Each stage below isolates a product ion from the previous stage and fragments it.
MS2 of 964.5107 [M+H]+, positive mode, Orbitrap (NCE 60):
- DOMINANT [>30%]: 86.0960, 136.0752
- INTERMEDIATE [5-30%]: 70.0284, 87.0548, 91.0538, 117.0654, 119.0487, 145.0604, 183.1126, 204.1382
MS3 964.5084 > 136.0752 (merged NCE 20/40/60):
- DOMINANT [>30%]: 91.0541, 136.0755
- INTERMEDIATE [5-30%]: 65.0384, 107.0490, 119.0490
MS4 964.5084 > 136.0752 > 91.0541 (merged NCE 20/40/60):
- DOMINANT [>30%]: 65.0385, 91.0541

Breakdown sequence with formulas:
C43H70N11O14+ -(C35H60N10O13)-> C8H10NO+ -(CH3NO)-> C7H7+
- Which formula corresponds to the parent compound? C43H69N11O14
- Title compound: Carcinoembryonic Antigen CEA
- Candidate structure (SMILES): O=C(NC(CC(C)C)C(=O)NC(CO)C(=O)NCC(=O)NC(C)C(=O)NC(CC(N)=O)C(=O)NC(CC(C)C)C(=O)NC(CC(N)=O)C(=O)NC(CC(C)C)C(=O)O)C(N)Cc1ccc(O)cc1
